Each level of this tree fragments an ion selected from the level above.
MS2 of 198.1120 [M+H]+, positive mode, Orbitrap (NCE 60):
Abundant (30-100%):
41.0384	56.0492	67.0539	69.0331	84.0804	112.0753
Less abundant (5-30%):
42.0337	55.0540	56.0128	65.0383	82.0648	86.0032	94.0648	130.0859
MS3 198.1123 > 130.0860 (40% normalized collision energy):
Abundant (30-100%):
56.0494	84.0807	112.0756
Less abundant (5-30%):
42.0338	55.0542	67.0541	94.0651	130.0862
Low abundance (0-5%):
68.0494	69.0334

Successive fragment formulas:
C10H16NO3+ -(C4H4O)-> C6H12NO2+
Formula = C10H15NO3
Smiles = O=C(O)C1CCN(C(=O)C2CC2)CC1
